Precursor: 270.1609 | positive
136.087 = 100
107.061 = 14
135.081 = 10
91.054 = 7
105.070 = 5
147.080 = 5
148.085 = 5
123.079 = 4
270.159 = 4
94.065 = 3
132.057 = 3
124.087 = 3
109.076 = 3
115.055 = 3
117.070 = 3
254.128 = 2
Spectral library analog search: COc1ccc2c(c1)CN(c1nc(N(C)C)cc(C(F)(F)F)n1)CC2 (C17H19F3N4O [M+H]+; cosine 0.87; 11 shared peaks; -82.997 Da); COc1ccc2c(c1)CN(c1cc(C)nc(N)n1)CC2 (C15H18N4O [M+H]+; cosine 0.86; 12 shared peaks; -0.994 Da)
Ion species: [M+H]+
From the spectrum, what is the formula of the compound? C16H19N3O
Any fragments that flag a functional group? 91.054 = benzyl/tropylium
Structure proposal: COc1ccc2c(c1)CN(c1nc(C)cc(C)n1)CC2
MS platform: Bruker timsTOF Pro 2
Collision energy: 40 eV
Collision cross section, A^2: 167.0
